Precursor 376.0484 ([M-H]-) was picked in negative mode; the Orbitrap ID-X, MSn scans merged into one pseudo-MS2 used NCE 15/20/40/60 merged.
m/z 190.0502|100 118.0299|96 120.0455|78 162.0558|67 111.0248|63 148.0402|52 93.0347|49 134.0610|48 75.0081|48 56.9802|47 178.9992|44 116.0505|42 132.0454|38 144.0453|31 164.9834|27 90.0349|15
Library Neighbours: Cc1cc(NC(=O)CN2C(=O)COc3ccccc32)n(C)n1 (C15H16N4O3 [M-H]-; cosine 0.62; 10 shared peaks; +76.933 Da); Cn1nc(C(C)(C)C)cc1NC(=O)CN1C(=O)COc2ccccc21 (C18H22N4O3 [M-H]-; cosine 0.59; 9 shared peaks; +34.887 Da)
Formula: C18H16FNO3S2
Fragments: 190.0502 C10H8NO3-, 162.0558 C9H8NO2-, 148.0402 C8H6NO2-, 134.0610 C8H8NO-, 120.0455 C7H6NO-, 118.0299 C7H4NO-, 111.0248 C6H4FO-, 93.0347 C6H5O-
Groups: amide, alcohol, benzene ring, thiophene, aryl fluoride
Smiles: Fc1ccccc1OCC(=O)NCC(O)c1ccc(-c2cccs2)s1
